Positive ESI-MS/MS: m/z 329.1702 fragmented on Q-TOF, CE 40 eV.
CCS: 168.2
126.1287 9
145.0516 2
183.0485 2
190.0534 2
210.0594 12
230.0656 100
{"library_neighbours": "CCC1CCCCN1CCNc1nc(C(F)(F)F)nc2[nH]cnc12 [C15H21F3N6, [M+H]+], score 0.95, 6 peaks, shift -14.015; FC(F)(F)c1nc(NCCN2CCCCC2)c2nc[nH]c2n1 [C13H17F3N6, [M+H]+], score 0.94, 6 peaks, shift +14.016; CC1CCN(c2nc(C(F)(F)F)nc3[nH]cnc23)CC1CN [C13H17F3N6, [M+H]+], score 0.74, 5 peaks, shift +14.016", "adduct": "[M+H]+", "neutral_mass": "328.1623", "formula": "C14H19F3N6", "fragments": "230.0656 C8H7F3N5+, 210.0594 C8H6F2N5+, 126.1287 C8H16N+", "rdbe": "7", "smiles": "FC(F)(F)c1nc(NCCN2CCCCCC2)c2nc[nH]c2n1", "name": "N-[2-(azepan-1-yl)ethyl]-2-(trifluoromethyl)-9H-purin-6-amine"}
